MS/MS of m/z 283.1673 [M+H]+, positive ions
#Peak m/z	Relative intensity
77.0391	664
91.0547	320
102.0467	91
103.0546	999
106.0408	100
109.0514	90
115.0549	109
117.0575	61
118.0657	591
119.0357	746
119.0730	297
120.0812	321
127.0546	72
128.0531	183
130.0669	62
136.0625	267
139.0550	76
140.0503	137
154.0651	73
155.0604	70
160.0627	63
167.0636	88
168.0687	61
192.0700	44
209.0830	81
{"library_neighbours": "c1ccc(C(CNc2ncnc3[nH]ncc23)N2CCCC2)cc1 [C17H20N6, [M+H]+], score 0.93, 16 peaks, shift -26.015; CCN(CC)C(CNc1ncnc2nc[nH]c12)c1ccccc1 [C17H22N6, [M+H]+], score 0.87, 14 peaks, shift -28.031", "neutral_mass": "282.1593", "candidate_formulas": "C13H27ClO4 (+0.8 ppm), C15H18N6 (+2.6 ppm), C11H26N2O4S (-4.6 ppm), C14H22N2O4 (+7.3 ppm), C10H24FN4O2P (-7.3 ppm); 18 CHNOPSFCl formulas within 10 ppm", "formula": "C15H18N6", "fragments": "119.0357 C5H3N4+, 103.0546 C8H7+, 77.0391 C6H5+", "groups": "tertiary amine, benzene ring, pyrazole, pyrimidine", "smiles": "CN(C)C(CNc1ncnc2[nH]ncc12)c1ccccc1", "instrument": "Bruker timsTOF Pro 2", "collision_energy": "60 eV", "ccs": "166.0"}
